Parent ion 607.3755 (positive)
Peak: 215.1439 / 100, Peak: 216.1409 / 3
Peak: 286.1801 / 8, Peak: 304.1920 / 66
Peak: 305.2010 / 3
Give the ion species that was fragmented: [2M+H]+
Formula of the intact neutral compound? C18H25NO3
Major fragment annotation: 304.1920 C18H26NO3+; 286.1801 C18H24NO2+; 215.1439 C15H19O+
Molecular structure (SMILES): CC1(C)CCC(C)(C)c2cc(C(=O)NCCC(=O)O)ccc21
Compound: 3-[(5,5,8,8-tetramethyl-5,6,7,8-tetrahydronaphthalen-2-yl)formamido]propanoic acid
MS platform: Bruker timsTOF Pro 2
CE: 40 eV
CCS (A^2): 252.5
